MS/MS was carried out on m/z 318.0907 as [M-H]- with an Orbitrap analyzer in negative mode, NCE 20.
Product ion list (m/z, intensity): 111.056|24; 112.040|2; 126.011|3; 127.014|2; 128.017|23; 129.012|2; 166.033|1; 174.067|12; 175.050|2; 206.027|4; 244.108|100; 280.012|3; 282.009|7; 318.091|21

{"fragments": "206.027 C10H8NO2S-; 128.017 C5H6NOS-", "formula": "C15H17N3O3S", "name": "N-[4-(acetylamino)phenyl]-2-[(4,5-dimethyl-1,3-oxazol-2-yl)sulfanyl]acetamide", "smiles": "CC(=O)Nc1ccc(NC(=O)CSc2nc(C)c(C)o2)cc1"}
